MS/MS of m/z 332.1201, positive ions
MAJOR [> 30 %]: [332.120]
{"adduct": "[M+H]+", "candidate_formulas": "C17H15F2N3O2 (-1.2 ppm), C12H16ClF2N7 (+1.3 ppm), C19H19ClFNO (-3.3 ppm), C12H24ClFNO4P (+3.8 ppm); 34 CHNOPSFCl formulas within 5 ppm", "formula": "C17H15F2N3O2", "instrument": "Orbitrap ID-X", "collision_energy": "NCE 15%"}
